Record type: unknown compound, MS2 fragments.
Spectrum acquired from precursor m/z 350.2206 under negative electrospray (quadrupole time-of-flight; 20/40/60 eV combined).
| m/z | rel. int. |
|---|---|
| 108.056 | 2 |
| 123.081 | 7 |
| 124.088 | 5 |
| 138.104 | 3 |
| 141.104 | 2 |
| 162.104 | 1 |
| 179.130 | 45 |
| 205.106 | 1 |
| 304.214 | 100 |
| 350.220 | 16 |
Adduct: [M+HCOO]-
Fragments: 304.214 C16H26N5O-; 179.130 C9H15N4-; 124.088 C6H10N3-
Neutral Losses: CH2O2 (formic acid from the adduct) to 304.214
Formula: C16H27N5O
Groups: urea
Smiles: CC(C)c1nnc2n1CC(NC(=O)NC1CCCCC1)CC2
Name: 1-cyclohexyl-3-[3-(propan-2-yl)-5H,6H,7H,8H-[1,2,4]triazolo[4,3-a]pyridin-6-yl]urea
